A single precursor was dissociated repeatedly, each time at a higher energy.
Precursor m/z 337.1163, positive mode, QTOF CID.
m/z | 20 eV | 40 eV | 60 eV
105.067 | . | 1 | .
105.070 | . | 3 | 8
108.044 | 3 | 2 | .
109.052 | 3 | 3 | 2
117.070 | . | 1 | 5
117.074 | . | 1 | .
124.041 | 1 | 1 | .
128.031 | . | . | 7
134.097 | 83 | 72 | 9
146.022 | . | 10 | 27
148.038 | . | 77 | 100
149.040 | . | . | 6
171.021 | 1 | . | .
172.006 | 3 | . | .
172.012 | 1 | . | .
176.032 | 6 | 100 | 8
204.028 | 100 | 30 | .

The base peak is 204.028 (C8H5F3NO2+) when the collision energy is low and 148.038 (C6H5F3N+) when it is high.
Question: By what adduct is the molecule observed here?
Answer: [M+H]+
Question: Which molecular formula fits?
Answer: C17H15F3N2O2
Question: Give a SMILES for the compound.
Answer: O=C(Cn1cc(C(F)(F)F)ccc1=O)N1CCc2ccccc2C1
